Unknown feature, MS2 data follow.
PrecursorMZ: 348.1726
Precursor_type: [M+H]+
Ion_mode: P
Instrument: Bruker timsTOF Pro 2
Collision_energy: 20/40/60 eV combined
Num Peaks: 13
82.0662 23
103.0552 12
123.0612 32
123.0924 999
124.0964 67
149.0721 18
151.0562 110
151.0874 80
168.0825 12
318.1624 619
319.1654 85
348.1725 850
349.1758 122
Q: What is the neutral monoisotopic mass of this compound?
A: 347.1645
Q: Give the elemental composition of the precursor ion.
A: C18H23FN3O3+
Q: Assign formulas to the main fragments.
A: 318.1624 C17H21FN3O2+, 151.0562 C9H8FO+, 123.0612 C8H8F+
Q: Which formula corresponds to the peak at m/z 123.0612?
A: C8H8F+
Q: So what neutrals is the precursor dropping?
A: CH2O (formaldehyde) to 318.1624
Q: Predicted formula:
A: C18H22FN3O3
Q: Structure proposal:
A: Cc1nn(C)c(C)c1CC(=O)NCCc1cc(F)cc2c1OCOC2
